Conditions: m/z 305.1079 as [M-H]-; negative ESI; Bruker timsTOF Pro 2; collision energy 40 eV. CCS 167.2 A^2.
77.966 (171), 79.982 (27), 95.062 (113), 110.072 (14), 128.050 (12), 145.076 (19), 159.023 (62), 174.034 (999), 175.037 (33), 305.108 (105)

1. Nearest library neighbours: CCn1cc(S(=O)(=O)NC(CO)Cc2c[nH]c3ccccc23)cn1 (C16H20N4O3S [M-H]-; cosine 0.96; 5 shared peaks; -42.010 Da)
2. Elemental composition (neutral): C14H18N4O2S
3. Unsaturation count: 8
4. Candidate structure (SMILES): Cc1cnn(C)c1S(=O)(=O)NC1Cc2ccccc2C1N
